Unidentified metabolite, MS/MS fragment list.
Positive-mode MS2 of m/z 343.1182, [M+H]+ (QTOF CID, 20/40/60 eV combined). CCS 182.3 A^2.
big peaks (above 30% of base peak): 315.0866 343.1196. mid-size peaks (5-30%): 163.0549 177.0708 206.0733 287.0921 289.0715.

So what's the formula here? C15H14F4N4O
Connectivity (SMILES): O=C(c1ccc(-n2cncn2)c(F)c1)N(CC(F)(F)F)C1CCC1
